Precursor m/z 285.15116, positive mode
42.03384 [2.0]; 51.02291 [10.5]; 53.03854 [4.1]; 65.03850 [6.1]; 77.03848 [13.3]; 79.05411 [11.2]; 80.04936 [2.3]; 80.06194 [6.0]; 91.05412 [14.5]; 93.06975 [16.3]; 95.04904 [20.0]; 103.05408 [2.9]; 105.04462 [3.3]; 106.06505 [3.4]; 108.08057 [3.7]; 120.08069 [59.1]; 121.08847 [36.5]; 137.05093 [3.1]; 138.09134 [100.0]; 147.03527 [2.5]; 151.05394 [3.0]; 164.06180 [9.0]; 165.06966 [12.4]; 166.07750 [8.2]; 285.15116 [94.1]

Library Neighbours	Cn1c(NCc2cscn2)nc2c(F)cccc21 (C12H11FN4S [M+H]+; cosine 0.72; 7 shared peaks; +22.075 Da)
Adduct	[M+H]+
Formula	C16H17FN4
Precursor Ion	C16H18FN4+
Fragments	120.08069 C8H10N+; 91.05412 C7H7+; 77.03848 C6H5+
Smiles	Cc1ccc(CNc2nc3ccc(F)cc3n2C)nc1C
Name	N-[(5,6-dimethylpyridin-2-yl)methyl]-6-fluoro-1-methyl-1H-1,3-benzodiazol-2-amine
Instrument	Orbitrap ID-X, MSn scans merged into one pseudo-MS2
Collision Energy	stepped or merged NCE 20/40/45/60
